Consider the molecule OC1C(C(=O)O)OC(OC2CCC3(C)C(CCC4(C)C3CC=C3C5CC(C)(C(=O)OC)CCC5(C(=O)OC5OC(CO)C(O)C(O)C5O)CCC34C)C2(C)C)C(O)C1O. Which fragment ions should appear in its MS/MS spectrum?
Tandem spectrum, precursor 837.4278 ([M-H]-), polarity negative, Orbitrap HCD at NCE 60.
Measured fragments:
* x=113.0244 y=34 = C5H5O3-
* x=85.0292 y=77 = C4H5O2-
* x=75.0084 y=100 = C2H3O3-
